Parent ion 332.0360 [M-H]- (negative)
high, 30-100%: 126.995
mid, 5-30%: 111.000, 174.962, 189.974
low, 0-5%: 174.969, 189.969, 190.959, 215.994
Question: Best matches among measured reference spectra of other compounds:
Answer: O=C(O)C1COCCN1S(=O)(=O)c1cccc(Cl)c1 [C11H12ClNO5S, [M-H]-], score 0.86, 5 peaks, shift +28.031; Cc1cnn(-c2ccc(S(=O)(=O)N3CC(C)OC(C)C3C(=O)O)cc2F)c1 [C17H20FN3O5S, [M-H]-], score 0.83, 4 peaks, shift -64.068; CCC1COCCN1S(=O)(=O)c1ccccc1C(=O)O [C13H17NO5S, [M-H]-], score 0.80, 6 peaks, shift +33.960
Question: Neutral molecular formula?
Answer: C13H16ClNO5S
Question: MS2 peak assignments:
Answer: 190.959 C6H4ClO3S-, 189.974 C6H5ClNO2S-, 174.962 C6H4ClO2S-, 126.995 C6H4ClO-, 111.000 C6H4Cl-
Question: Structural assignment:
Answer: CC1CCC(O)CN1S(=O)(=O)c1ccc(C(=O)O)c(Cl)c1
Question: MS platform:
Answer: Bruker timsTOF Pro 2
Question: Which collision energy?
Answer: 40 eV
Question: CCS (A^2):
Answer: 185.4
